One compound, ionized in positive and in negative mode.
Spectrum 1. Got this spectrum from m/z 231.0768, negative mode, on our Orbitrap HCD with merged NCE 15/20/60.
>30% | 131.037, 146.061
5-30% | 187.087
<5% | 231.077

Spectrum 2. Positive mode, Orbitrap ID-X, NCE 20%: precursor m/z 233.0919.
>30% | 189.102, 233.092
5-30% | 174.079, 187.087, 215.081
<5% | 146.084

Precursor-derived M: 232.0841 from 231.0768 as [M-H]-, 232.0846 from 233.0919 as [M+H]+.
formula	C12H12N2O3
fragments	from the [M+H]+ precursor, 215.081 C12H11N2O2+, 189.102 C11H13N2O+, 187.087 C11H11N2O+, 174.079 C10H10N2O+
smiles	COc1ccc(-n2nc(C(=O)O)cc2C)cc1
